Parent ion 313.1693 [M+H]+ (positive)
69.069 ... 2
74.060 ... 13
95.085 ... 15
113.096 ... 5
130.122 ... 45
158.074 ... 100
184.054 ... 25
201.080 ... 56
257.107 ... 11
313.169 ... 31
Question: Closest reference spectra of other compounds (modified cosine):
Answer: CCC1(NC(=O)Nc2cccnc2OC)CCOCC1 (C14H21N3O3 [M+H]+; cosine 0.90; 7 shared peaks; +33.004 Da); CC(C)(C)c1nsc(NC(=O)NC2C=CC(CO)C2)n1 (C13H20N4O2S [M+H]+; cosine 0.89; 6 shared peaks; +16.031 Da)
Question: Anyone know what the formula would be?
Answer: C14H24N4O2S
Question: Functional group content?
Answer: urea
Question: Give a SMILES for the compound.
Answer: s1c(NC(=O)NC2CCOC(C)(C)C2)nnc1C(C)(C)C
Question: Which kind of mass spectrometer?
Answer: Orbitrap ID-X
Question: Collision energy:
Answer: NCE 20
